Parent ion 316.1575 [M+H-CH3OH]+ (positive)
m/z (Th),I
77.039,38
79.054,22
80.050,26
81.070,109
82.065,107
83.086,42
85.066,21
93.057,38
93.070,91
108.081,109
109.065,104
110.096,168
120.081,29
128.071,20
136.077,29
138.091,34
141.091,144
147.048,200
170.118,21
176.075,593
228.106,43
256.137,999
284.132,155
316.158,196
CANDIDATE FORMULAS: C16H29NO5S (-0.6 ppm), C20H21N5O (+5.3 ppm), C10H27F2N7S2 (+7.8 ppm), C19H25NO5 (+9.1 ppm); 40 CHNOPSFCl formulas within 10 ppm
FORMULA: C16H29NO5S
FRAGMENTS: 284.132 C14H22NO3S+; 256.137 C13H22NO2S+; 176.075 C7H14NO2S+; 147.048 C6H11O2S+; 141.091 C8H13O2+; 110.096 C7H12N+; 108.081 C7H10N+; 81.070 C6H9+
NEUTRAL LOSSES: CH4O (methanol) to 284.132
SMILES: COC(=O)C1CC12CCN(S(=O)(=O)CC(CC(C)C)OC)CC2
INSTRUMENT: Bruker timsTOF Pro 2
COLLISION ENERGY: 20/40/60 eV combined
CCS: 175.0
